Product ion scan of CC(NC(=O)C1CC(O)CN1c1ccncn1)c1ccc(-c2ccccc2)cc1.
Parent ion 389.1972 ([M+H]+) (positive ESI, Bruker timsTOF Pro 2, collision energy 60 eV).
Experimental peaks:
{80.038 ... 107 <C4H4N2+> | 94.053 ... 96 | 96.056 ... 53 <C4H6N3+> | 109.065 ... 56 | 120.056 ... 678 <C6H6N3+> | 121.064 ... 999 | 138.067 ... 112 <C6H8N3O+> | 146.072 ... 70 <C8H8N3+> | 164.083 ... 100 <C8H10N3O+> | 165.071 ... 179 <C13H9+> | 165.090 ... 357 | 166.080 ... 281 <C13H10+> | 179.086 ... 60 <C14H11+> | 181.102 ... 104 <C14H13+> | 209.104 ... 266 <C9H13N4O2+>}
